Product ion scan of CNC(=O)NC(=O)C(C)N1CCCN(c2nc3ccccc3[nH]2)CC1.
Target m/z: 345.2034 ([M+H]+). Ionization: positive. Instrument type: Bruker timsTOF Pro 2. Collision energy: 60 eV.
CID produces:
200.1194 46 C12H14N3+; 186.1033 7 C11H12N3+; 174.1037 96 C10H12N3+; 172.0883 40 C10H10N3+; 160.0883 28 C9H10N3+; 146.0725 100 C8H8N3+; 144.0565 13 C8H6N3+; 133.0662 18; 132.0689 8 C8H8N2+; 119.0612 15 C7H7N2+; 118.0532 8 C7H6N2+; 84.0815 16 C5H10N+
